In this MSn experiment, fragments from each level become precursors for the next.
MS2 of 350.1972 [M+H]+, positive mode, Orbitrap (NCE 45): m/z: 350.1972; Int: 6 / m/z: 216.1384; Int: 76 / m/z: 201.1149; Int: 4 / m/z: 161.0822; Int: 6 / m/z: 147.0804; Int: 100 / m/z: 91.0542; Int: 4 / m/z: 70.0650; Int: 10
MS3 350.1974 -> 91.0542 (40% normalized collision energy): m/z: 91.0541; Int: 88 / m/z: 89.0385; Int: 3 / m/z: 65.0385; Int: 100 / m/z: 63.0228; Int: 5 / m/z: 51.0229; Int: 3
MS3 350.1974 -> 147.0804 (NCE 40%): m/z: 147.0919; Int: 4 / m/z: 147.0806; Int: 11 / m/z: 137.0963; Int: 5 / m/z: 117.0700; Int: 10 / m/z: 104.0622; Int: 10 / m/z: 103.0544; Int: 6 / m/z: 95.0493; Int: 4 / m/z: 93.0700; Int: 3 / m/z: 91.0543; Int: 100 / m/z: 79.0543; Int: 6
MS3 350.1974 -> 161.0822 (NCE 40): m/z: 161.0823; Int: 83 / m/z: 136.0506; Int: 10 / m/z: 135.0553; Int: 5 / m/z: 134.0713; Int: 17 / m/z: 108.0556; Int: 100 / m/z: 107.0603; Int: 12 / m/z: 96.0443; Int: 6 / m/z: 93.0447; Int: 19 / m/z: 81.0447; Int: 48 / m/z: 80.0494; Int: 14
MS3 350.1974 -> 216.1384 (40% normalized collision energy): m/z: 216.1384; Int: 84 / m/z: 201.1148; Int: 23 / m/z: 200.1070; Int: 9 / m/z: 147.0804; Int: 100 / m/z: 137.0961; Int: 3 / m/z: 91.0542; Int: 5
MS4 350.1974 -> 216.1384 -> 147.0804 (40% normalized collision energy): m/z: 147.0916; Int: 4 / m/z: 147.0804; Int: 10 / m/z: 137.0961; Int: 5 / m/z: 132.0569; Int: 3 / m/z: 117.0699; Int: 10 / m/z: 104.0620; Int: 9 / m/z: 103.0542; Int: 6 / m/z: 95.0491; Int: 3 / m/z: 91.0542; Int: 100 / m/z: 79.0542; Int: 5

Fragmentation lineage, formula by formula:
C20H24N5O+ -(C10H13N5)-> C10H11O+
C20H24N5O+ -(C12H15NO)-> C8H9N4+
C20H24N5O+ -(C6H6N4)-> C14H18NO+ -(C4H7N)-> C10H11O+
1. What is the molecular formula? C20H23N5O
2. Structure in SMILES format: CC(C)c1ccc(C(=O)N2CCN(c3cccc4nncn34)CC2)cc1
